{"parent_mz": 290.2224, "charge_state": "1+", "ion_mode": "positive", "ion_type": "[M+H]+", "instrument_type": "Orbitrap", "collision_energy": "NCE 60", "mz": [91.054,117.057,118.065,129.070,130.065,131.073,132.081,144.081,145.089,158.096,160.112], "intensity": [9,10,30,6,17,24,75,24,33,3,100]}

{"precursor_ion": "C17H28N3O+", "diagnostic_ions": "91.054 = benzyl/tropylium", "formula": "C17H27N3O", "smiles": "CC(C)NC(=O)CCNC1CCCN(C)c2ccccc21"}
